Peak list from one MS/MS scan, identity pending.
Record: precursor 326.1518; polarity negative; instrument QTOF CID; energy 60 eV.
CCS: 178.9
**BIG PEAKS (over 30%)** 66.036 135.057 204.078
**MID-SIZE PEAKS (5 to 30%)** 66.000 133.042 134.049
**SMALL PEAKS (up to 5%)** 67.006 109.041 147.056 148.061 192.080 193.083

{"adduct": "[M-H]-", "neutral_mass": "327.1583", "precursor_ion": "C18H20N3O3-", "fragments": "204.078 C10H10N3O2-, 135.057 C7H7N2O-, 134.049 C7H6N2O-, 133.042 C7H5N2O-, 66.036 C4H4N-", "formula": "C18H21N3O3", "rdbe": "10", "groups": "amide; methoxy; benzene ring; pyrimidine", "smiles": "COc1ccccc1CCN(C)C(=O)c1cc(=O)[nH]c(C2CC2)n1"}
